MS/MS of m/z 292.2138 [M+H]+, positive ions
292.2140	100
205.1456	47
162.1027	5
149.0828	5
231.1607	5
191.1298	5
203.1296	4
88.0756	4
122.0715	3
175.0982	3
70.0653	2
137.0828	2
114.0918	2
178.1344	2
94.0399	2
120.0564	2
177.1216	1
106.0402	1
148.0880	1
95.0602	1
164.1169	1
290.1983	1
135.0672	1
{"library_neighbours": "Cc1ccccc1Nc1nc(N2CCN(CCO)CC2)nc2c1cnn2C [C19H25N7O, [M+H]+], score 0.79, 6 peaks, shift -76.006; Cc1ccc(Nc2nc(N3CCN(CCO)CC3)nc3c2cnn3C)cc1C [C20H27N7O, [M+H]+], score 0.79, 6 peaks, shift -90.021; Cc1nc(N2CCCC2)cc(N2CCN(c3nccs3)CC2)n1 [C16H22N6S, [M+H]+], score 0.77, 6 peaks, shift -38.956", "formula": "C15H25N5O", "precursor_ion": "C15H26N5O+", "fragments": "231.1607 C13H19N4+; 205.1456 C11H17N4+; 191.1298 C10H15N4+; 162.1027 C9H12N3+; 149.0828 C7H9N4+", "rdbe": "6", "groups": "alcohol, tertiary amine, piperidine, piperazine, pyrimidine", "smiles": "OCCN1CCN(c2ccnc(N3CCCCC3)n2)CC1", "instrument": "Bruker timsTOF Pro 2", "collision_energy": "stepped 20/40/60 eV", "ccs": "175.1"}
